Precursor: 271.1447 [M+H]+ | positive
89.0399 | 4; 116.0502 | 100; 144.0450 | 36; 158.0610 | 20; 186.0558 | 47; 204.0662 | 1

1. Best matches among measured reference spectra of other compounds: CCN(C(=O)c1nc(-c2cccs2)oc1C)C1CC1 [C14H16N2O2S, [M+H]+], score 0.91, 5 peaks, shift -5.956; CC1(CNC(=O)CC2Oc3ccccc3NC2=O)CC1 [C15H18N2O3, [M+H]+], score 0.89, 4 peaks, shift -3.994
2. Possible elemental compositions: C13H19FN2O3 (-2.0 ppm), C16H18N2O2 (+2.2 ppm), C8H23ClN6S (-7.1 ppm); 19 CHNOPSFCl formulas within 10 ppm
3. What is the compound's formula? C16H18N2O2
4. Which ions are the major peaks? 186.0558 C11H8NO2+; 144.0450 C9H6NO+; 116.0502 C8H6N+
5. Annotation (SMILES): Cc1oc(-c2ccccc2)nc1C(=O)N1CCCCC1
6. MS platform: Bruker timsTOF Pro 2
7. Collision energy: 40 eV
8. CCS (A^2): 164.7
